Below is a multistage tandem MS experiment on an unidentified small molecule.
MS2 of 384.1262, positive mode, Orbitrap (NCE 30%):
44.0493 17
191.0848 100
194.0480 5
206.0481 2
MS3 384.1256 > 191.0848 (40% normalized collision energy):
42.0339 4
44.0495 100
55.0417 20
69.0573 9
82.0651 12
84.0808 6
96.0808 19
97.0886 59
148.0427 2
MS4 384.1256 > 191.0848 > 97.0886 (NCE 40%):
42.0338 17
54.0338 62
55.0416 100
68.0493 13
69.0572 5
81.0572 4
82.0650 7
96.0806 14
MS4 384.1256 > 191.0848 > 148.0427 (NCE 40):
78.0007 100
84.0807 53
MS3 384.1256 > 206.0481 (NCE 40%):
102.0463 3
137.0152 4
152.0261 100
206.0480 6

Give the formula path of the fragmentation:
C16H23ClN5O2S+ -(C9H8ClN3)-> C7H15N2O2S+ -(CH4NO2S)-> C6H11N+
C16H23ClN5O2S+ -(C9H8ClN3)-> C7H15N2O2S+ -(C2H5N)-> C5H10NO2S+
C16H23ClN5O2S+ -(C6H14N2O2S)-> C10H9ClN3+
{"adduct": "[M+H]+", "formula": "C16H22ClN5O2S", "smiles": "CNS(=O)(=O)C1CCN(Cc2nnc(-c3ccc(Cl)cc3)n2C)CC1"}
